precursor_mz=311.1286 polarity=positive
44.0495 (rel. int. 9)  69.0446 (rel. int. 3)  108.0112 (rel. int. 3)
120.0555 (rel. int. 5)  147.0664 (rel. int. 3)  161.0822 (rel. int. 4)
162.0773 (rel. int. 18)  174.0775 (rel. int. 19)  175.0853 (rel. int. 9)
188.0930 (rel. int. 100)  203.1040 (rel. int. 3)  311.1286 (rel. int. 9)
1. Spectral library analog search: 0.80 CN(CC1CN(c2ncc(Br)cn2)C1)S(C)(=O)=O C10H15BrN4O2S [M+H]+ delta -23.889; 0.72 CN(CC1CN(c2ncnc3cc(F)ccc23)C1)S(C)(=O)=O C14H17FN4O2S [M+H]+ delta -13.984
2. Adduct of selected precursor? [M+H]+
3. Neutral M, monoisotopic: 310.1212
4. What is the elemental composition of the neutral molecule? C12H18N6O2S
5. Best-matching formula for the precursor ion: C12H19N6O2S+
6. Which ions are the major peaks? 188.0930 C9H10N5+, 174.0775 C8H8N5+, 162.0773 C7H8N5+
7. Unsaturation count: 7
8. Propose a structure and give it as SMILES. CCCS(=O)(=O)NCCNc1ccc(-n2cccn2)nn1
9. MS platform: Orbitrap ID-X
10. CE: 45% (normalized)
